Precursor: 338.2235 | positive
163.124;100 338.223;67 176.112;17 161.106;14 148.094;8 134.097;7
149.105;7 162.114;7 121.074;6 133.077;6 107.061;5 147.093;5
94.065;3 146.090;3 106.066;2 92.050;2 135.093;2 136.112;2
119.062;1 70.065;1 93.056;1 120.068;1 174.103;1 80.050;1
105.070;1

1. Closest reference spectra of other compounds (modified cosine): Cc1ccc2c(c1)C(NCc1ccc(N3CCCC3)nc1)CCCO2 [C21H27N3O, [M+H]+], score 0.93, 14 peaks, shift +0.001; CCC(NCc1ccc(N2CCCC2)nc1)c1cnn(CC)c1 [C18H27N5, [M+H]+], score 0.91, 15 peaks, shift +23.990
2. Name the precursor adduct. [M+H]+
3. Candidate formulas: C21H27N3O (+2.4 ppm), C11H28FN9S (-3.0 ppm), C15H32ClN3O3 (+8.9 ppm), C14H32N3O4P (+9.4 ppm); 17 CHNOPSFCl formulas within 10 ppm
4. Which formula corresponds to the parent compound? C21H27N3O
5. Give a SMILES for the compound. Cc1cc(C)c2c(c1)C(NCc1ccc(N3CCCC3)nc1)CCO2
6. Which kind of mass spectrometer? Bruker timsTOF Pro 2
7. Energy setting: 20/40/60 eV combined
8. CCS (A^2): 177.4
